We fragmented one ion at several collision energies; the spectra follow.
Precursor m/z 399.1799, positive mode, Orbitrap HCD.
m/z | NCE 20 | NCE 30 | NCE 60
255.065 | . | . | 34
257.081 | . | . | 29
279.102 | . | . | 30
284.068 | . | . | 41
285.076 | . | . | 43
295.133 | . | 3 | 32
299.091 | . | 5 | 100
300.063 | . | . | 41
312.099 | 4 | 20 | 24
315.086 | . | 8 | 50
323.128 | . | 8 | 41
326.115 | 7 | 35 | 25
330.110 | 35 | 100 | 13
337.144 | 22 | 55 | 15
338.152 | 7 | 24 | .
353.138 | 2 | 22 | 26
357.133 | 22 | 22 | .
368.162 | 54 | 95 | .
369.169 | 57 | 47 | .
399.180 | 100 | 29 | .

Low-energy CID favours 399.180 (C23H27O6+), whereas high-energy CID favours 299.091 (C17H15O5+).
Question: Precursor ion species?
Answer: [M+H-H2O]+
Question: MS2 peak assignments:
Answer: 369.169 C22H25O5+; 368.162 C22H24O5+; 357.133 C20H21O6+; 353.138 C21H21O5+; 338.152 C21H22O4+; 337.144 C21H21O4+; 330.110 C18H18O6+; 326.115 C19H18O5+
Question: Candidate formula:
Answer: C23H28O7
Question: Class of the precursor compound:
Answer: Tannins
Question: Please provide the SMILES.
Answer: COc1cc2c(c(OC)c1OC)-c1c(cc3c(c1OC)OCO3)CC(C)C(C)C2O
Question: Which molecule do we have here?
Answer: Gomisin O
